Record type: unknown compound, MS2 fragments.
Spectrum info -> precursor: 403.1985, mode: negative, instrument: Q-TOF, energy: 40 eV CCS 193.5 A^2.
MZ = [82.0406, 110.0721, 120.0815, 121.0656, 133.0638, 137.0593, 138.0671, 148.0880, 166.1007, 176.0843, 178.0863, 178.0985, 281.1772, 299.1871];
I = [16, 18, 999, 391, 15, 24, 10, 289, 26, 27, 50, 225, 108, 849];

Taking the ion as [M+HCOO]-, the neutral mass is 403.1985 - 44.9982 = 358.2003 Da.
Formula: C19H26N4O3, -0.5 ppm, RDBE 9 (one of 46 candidates at 10 ppm).
Annotated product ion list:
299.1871 C17H23N4O-, loss of C3H4O4
178.0985 C9H12N3O-, loss of C11H15NO4
148.0880 C8H10N3-, loss of C12H17NO5
121.0656 C8H9O-, loss of C12H18N4O4
120.0815 C8H10N-, loss of C12H17N3O5
Substructures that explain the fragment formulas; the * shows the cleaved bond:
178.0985 *CC1CC(c2nncn2C)CC1O
148.0880 *C1CC(c2nncn2C)CC1*
121.0656 *Oc1cc(C)cc(C)c1
The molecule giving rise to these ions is Cc1cc(C)cc(OCC(=O)NCC2CC(c3nncn3C)CC2O)c1 (C19H26N4O3).
